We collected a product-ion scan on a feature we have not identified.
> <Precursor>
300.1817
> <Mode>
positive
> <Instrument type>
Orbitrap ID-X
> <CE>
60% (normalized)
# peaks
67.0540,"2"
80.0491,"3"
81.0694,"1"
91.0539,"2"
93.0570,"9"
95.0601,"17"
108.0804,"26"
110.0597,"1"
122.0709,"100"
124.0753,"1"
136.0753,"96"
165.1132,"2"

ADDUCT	[M+H]+
FORMULA	C16H21N5O
SMILES	Cc1cc(C)c(CNc2ncnc3c2CN(C)CC3)c(=O)[nH]1
NAME	4,6-dimethyl-3-[({6-methyl-5H,6H,7H,8H-pyrido[4,3-d]pyrimidin-4-yl}amino)methyl]-1,2-dihydropyridin-2-one
